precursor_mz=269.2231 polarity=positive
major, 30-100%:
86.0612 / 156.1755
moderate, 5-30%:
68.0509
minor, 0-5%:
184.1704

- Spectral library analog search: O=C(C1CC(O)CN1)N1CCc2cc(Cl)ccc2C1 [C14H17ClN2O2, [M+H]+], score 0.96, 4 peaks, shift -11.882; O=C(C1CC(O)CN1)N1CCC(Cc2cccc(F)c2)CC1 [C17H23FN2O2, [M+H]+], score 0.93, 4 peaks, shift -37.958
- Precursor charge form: [M+H]+
- State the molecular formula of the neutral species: C15H28N2O2
- Deduced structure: CC(C)CCC1CCN(C(=O)C2CC(O)CN2)CC1
- Instrument: Bruker timsTOF Pro 2
- Collision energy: 40 eV
- Collision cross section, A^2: 175.8
